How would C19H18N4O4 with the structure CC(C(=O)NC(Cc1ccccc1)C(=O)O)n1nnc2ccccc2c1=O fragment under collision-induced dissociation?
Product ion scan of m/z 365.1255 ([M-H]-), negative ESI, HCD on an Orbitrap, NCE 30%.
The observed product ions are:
41.998	6
118.065	100
131.037	9
144.044	7
146.035	7
146.060	17
147.044	9
174.055	20
